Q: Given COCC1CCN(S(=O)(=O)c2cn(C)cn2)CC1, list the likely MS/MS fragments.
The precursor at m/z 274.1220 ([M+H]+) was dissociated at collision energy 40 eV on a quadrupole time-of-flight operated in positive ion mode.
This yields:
strong (>30%): 145.0074 [C4H5N2O2S+] 82.0544 [C4H6N2+] 83.0617 [C4H7N2+] 81.0459 [C4H5N2+] 114.0922 [C6H12NO+]
medium (5-30%): 96.0819 [C6H10N+] 98.0974 [C6H12N+] 97.0406 147.0228 [C4H7N2O2S+] 274.1235 [C11H20N3O3S+] 174.0332 [C5H8N3O2S+]
weak (<5%): 242.0964 [C10H16N3O2S+]
CCS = 163.0
